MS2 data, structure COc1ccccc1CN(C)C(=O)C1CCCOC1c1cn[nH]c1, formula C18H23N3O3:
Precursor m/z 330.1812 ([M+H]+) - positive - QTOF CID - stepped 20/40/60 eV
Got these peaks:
strong (> 30 %) at m/z 91.0546 [C7H7+] 121.0653 [C8H9O+].
medium (5–30 %) at m/z 93.0701 [C7H9+] 150.0917 [C9H12NO+] 330.1822 [C18H24N3O3+].
weak (≤ 5 %) at m/z 65.0388 [C5H5+] 81.0450 [C4H5N2+] 179.0820 [C9H11N2O2+] 273.1605.
